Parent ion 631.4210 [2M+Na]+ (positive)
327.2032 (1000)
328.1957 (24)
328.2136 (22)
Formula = C18H28N2O2
Precursor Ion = C36H56N4NaO4+
Instrument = Bruker timsTOF Pro 2
Collision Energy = 40 eV
Ccs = 251.2
